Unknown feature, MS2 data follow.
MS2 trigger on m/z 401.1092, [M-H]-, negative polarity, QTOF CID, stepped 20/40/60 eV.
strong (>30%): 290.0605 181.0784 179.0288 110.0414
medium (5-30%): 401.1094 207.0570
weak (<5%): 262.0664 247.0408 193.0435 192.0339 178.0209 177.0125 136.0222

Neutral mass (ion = [M-H]-): 401.1092 + 1.0073 = 402.1165 Da.
Taking C19H19FN4O3S from the 181 candidates at 10 ppm (+0.7 ppm error, RDBE 12).
Fragment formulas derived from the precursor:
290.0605 C13H12N3O3S-, loss of C6H6FN
207.0570 C10H8FN2O2-, loss of C9H10N2OS
193.0435 C9H9N2OS-, loss of C10H9FN2O2
192.0339 C9H5FN2O2-, loss of C10H13N2OS
181.0784 C9H10FN2O-, loss of C10H8N2O2S
179.0288 C8H7N2OS-, loss of C11H11FN2O2
110.0414 C6H5FN-, loss of C13H13N3O3S
So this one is 2-(2-{5,6-dimethyl-4-oxo-3H,4H-thieno[2,3-d]pyrimidin-3-yl}-N-methylacetamido)-N-(4-fluorophenyl)acetamide, C19H19FN4O3S, with SMILES Cc1sc2ncn(CC(=O)N(C)CC(=O)Nc3ccc(F)cc3)c(=O)c2c1C.
